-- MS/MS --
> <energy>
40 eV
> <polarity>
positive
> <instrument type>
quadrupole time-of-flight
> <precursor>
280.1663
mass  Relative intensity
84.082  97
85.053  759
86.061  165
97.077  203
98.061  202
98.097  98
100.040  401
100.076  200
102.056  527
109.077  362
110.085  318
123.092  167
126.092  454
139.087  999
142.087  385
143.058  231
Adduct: [M+H]+
Neutral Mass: 279.1583
Precursor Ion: C14H22N3O3+
Fragments: 142.087 C7H12NO2+; 139.087 C7H11N2O+; 126.092 C7H12NO+; 110.085 C6H10N2+; 109.077 C6H9N2+; 102.056 C4H8NO2+; 100.040 C4H6NO2+; 85.053 C4H7NO+
Formula: C14H21N3O3
Smiles: C(OCC=C)C(=O)N1CCOCC1c1c(C)n[nH]c1C
